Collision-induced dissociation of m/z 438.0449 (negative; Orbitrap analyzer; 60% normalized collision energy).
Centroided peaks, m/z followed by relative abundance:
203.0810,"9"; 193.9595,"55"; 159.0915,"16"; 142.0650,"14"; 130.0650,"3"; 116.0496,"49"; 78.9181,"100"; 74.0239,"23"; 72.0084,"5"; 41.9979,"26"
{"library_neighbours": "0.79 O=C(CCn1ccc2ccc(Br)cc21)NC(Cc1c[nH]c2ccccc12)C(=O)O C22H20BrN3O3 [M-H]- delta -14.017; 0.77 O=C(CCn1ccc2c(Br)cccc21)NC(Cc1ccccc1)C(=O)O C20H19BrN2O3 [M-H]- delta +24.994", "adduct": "[M-H]-", "formula": "C21H18BrN3O3", "fragments": "193.9595 C8H5BrN-; 116.0496 C8H6N-; 78.9181 Br-", "diagnostic_ions": "78.9181 = bromide; 74.0239 = glycinate; 41.9979 = cyanate", "class": "Organic acids and derivatives > Carboxylic acids and derivatives", "smiles": "O=C(Cn1ccc2c(Br)cccc21)NC(Cc1c[nH]c2ccccc12)C(=O)O"}
